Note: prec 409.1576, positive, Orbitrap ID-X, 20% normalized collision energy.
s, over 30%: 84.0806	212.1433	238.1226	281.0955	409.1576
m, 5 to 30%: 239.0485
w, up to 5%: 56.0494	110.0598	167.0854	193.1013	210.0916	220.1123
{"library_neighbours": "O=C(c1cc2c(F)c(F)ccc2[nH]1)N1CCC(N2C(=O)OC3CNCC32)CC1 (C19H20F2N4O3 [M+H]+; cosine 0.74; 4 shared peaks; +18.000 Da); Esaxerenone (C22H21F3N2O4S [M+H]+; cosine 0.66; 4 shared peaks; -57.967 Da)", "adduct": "[M+H]+", "formula": "C23H24N2O3S", "fragments": "238.1226 C16H16NO+; 212.1433 C15H18N+; 84.0806 C5H10N+", "smiles": "CS(=O)(=O)c1cccc(NC(=O)N2CCC(c3cccc4ccccc34)CC2)c1"}
